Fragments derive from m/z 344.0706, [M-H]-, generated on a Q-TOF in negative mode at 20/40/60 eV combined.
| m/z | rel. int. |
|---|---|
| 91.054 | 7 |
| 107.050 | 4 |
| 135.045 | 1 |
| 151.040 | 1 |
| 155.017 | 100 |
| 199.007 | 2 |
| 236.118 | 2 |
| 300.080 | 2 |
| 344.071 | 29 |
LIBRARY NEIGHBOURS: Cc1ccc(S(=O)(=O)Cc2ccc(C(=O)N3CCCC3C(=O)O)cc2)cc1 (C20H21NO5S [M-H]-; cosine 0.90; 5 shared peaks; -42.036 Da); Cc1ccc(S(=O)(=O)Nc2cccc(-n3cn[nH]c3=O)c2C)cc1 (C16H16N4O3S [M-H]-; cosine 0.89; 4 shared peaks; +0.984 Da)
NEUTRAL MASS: 345.0783
FORMULA: C16H15N3O4S
GROUPS: carboxylic acid, aniline nitrogen, sulfonamide, benzene ring, pyrazole
SMILES: Cc1cc(S(=O)(=O)Nc2ccc3c(C)n[nH]c3c2)ccc1C(=O)O
